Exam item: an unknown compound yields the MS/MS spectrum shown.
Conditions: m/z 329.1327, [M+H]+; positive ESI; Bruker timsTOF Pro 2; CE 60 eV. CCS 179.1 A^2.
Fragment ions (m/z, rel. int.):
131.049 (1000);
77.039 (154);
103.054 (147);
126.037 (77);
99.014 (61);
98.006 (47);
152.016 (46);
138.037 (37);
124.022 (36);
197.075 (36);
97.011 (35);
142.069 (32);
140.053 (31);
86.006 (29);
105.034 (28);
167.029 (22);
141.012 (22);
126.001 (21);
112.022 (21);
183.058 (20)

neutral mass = 328.1245
precursor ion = C18H21N2O2S+
fragments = 197.075 C9H13N2OS+, 152.016 C7H6NOS+, 138.037 C7H8NS+, 131.049 C9H7O+, 126.037 C6H8NS+, 124.022 C6H6NS+, 103.054 C8H7+, 77.039 C6H5+
diagnostic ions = 77.039 = phenyl
formula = C18H20N2O2S
rdbe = 10
groups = amide, benzene ring, furan, thiazole
smiles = CN(Cc1cc2ccccc2o1)C(=O)c1scnc1C(C)(C)C
